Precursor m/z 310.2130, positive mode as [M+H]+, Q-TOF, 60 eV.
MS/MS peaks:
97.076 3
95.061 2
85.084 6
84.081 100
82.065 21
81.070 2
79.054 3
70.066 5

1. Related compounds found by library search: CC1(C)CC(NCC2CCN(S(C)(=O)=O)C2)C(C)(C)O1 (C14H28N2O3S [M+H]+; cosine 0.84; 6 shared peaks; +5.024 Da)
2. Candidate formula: C16H27N3O3
3. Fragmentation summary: 84.081 C5H10N+, 82.065 C5H8N+, 70.066 C4H8N+
4. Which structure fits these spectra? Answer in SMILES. CCCc1noc(CN2CCCC2C2COCCC2(C)O)n1
